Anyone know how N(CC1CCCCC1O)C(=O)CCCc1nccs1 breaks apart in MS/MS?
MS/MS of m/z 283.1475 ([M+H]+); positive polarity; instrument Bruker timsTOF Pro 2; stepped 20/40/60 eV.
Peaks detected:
- 95.086/4 = C7H11+
- 98.006/15 = C4H4NS+
- 126.038/63 = C6H8NS+
- 154.032/100 = C7H8NOS+
- 265.137/9 = C14H21N2OS+
- 283.148/13 = C14H23N2O2S+
